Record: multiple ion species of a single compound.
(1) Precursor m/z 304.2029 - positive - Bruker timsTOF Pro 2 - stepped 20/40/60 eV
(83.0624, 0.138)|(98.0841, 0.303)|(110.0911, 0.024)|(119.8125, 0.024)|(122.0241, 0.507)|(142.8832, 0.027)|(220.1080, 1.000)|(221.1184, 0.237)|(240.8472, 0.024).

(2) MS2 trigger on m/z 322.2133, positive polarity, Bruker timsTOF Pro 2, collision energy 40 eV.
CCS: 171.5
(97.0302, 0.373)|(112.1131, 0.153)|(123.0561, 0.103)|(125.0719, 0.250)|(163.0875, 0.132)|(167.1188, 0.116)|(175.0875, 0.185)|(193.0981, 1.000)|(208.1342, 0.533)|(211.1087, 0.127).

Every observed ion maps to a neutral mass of 321.2062 from 304.2029 as [M+H-H2O]+, 321.2060 from 322.2133 as [M+H]+.
formula: C17H27N3O3
fragments: from the [M+H]+ precursor, 208.1342 C12H18NO2+, 193.0981 C10H13N2O2+, 175.0875 C10H11N2O+, 125.0719 C6H9N2O+, 97.0302 C5H5O2+
smiles: c1cnc(C2OCCC2C(=O)N(CC(C)(C)O)C2CC2)n1CC
name: (2R,3R)-N-cyclopropyl-2-(1-ethyl-1H-imidazol-2-yl)-N-(2-hydroxy-2-methylpropyl)oxolane-3-carboxamide
